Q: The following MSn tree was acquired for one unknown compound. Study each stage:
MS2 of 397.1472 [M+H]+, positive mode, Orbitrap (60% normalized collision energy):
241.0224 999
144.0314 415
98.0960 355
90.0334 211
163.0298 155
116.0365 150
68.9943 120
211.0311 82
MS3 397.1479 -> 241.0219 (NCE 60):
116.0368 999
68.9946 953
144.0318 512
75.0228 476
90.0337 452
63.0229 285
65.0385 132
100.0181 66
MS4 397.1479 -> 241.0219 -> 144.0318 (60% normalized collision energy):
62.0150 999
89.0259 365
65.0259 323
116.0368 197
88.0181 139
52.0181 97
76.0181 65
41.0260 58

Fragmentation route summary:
C18H20F3N4O3+ -(C8H16N2O)-> C10H4F3N2O2+ -(C2F3O)-> C8H4N2O+
{"formula": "C18H19F3N4O3", "smiles": "c1(-c2ccc(C(=O)N3CCC(CNC(C)=O)CC3)cc2)noc(C(F)(F)F)n1"}
